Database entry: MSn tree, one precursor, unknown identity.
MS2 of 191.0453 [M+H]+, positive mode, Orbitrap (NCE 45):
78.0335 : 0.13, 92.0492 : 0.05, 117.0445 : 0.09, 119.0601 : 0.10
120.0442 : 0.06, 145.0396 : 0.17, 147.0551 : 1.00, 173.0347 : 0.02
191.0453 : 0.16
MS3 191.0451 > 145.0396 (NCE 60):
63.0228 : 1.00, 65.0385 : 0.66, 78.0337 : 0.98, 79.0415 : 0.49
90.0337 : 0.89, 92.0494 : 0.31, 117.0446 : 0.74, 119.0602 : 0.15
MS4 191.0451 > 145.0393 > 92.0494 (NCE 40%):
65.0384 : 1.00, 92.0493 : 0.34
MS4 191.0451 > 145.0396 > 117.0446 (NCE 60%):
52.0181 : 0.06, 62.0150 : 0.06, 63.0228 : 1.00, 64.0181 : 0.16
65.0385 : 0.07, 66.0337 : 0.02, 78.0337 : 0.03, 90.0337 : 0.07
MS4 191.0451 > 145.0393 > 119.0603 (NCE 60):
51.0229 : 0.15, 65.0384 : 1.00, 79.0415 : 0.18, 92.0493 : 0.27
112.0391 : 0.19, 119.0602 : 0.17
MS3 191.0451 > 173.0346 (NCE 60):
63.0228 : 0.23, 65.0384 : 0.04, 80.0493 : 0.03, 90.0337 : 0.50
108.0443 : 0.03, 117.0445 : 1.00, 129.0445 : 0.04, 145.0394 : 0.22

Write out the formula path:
C9H7N2O3+ -(CH2O2)-> C8H5N2O+ -(CO)-> C7H5N2+
C9H7N2O3+ -(H2O)-> C9H5N2O2+
Question: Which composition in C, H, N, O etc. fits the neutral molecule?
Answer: C9H6N2O3
Question: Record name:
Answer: 4-HYDROXY-1,6-NAPHTHYRIDINE-3-CARBOXYLIC ACID
Question: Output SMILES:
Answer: O=C(O)c1c[nH]c2ccncc2c1=O
